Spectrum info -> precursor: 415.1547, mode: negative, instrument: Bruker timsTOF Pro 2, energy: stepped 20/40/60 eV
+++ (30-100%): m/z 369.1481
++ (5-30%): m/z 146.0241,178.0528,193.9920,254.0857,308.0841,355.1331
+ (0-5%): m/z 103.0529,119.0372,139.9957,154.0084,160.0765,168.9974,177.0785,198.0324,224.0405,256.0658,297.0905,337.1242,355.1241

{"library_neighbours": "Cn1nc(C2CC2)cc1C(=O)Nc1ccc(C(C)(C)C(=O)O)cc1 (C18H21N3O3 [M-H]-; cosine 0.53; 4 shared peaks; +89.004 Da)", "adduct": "[M+HCOO]-", "formula": "C17H26N2O5S", "fragments": "369.1481 C17H25N2O5S-; 355.1331 C16H23N2O5S-; 178.0528 C6H12NO3S-", "smiles": "CCC(=O)NCc1cc(S(=O)(=O)N(C)CC2CCOC2)ccc1OC"}
